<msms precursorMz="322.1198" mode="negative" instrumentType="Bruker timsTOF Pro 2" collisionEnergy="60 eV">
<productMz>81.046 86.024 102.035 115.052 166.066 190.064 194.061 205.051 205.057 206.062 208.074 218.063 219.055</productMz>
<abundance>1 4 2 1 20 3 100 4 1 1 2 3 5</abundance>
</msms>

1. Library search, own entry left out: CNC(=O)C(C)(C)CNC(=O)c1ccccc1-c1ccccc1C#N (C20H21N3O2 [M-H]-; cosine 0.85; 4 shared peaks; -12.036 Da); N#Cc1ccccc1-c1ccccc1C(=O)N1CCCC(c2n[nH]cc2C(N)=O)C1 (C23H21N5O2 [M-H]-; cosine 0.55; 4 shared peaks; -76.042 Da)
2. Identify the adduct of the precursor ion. [M-H]-
3. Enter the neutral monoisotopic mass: 323.1270
4. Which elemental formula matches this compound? C18H17N3O3
5. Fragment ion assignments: 219.055 C14H7N2O-; 218.063 C15H8NO-; 194.061 C13H8NO-; 166.066 C12H8N-; 86.024 C3H4NO2-
6. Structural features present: amide, alcohol, nitrile, benzene ring
7. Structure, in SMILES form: CNC(=O)C(O)CNC(=O)c1ccccc1-c1ccccc1C#N
